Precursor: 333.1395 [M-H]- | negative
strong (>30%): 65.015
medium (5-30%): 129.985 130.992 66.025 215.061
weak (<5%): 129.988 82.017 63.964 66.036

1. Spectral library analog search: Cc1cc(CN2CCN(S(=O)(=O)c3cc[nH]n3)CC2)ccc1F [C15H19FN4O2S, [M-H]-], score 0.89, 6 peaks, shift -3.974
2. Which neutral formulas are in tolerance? C16H19F5N2 (-0.2 ppm), C16H28ClO3P (+0.9 ppm), C16H22N4O2S (+1.3 ppm), C11H22F4N4OS (+5.2 ppm); 53 CHNOPSFCl formulas within 10 ppm
3. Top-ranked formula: C16H22N4O2S
4. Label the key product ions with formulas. 130.992 C3H3N2O2S-, 129.985 C3H2N2O2S-, 65.015 C3HN2-
5. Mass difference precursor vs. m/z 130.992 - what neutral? C13H18N2
6. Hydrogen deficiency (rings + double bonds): 8
7. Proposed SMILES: Cc1cccc(CN2CCN(S(=O)(=O)c3cc[nH]n3)CC2)c1C
8. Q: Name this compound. 1-[(2,3-dimethylphenyl)methyl]-4-(1H-pyrazole-3-sulfonyl)piperazine
9. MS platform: Bruker timsTOF Pro 2
10. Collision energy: 60 eV
11. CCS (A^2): 182.9
